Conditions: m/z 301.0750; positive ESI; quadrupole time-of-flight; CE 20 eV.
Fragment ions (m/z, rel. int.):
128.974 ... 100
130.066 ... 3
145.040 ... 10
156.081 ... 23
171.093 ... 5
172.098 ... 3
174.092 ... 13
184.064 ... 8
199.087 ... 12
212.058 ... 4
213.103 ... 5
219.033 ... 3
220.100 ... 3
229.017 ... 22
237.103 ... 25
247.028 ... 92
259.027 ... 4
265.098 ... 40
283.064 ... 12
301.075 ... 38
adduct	[M+H]+
neutral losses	ClH (hydrogen chloride) to 265.098
formula	C16H13ClN2O2
name	5-chloro-N-(2-cyanophenyl)-N-cyclobutylfuran-2-carboxamide
smiles	N#Cc1ccccc1N(C(=O)c1ccc(Cl)o1)C1CCC1
